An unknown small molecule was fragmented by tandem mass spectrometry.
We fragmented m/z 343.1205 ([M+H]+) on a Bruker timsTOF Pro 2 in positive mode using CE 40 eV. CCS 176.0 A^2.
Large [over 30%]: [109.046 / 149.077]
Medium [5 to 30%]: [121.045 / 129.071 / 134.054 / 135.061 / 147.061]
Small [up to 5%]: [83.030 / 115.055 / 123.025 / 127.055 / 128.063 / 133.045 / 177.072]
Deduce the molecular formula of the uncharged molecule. C17H15FN4O3
SMILES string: Cn1cc(-c2noc(C3(Cc4ccc(F)cc4)CC3)n2)c(=O)[nH]c1=O
